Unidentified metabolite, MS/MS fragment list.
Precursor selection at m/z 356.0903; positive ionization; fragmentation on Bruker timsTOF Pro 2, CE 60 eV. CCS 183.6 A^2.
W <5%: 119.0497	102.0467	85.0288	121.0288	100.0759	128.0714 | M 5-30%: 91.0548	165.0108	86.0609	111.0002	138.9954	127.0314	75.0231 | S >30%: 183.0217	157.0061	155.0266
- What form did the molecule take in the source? [M+H]+
- Precursor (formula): C16H19ClNO6+
- Loss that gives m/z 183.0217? C7H11NO4
- Which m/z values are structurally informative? 91.0548 = benzyl/tropylium
- Formula: C16H18ClNO6
- Structural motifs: carboxylic acid, amide, benzene ring, morpholine, aryl chloride
- 2D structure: O=C(O)CC1CN(C(=O)Cc2cc(Cl)c3c(c2)OCCO3)CCO1
